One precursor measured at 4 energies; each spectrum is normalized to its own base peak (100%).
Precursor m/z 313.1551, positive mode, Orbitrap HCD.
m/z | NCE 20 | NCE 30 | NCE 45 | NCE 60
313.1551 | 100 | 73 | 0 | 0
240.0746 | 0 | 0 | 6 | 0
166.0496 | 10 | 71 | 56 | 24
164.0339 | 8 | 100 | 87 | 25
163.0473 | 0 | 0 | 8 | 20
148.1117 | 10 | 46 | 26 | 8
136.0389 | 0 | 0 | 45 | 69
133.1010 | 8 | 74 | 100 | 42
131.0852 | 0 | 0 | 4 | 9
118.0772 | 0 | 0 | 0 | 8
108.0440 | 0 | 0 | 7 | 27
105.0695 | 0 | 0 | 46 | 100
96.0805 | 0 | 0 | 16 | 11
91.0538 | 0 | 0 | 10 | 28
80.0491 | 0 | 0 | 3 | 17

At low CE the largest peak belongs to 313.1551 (C18H21N2O3+); by high CE, 105.0695 (C8H9+) is largest.
adduct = [M+H]+
fragments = 166.0496 C8H8NO3+, 164.0339 C8H6NO3+, 148.1117 C10H14N+, 136.0389 C7H6NO2+, 133.1010 C10H13+, 108.0440 C6H6NO+, 105.0695 C8H9+, 91.0538 C7H7+
formula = C18H20N2O3
smiles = Cc1ncc(C(=O)O)cc1C(=O)NCc1ccc(C(C)C)cc1
